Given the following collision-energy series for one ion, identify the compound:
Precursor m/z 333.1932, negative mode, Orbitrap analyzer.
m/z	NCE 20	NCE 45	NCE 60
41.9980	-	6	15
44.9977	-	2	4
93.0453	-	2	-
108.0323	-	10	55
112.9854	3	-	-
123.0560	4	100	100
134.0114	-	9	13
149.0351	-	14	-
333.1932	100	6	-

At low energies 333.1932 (C17H25N4O3-) dominates the spectrum; 123.0560 (C6H7N2O-) does so at high energies.
ADDUCT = [M-H]-
FRAGMENTS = 149.0351 C7H5N2O2-, 134.0114 C6H2N2O2-, 123.0560 C6H7N2O-, 108.0323 C5H4N2O-, 41.9980 CNO-
FORMULA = C17H26N4O3
SMILES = COc1cc(NC(=O)N2CCN(C3CCOCC3)CC2C)ccn1
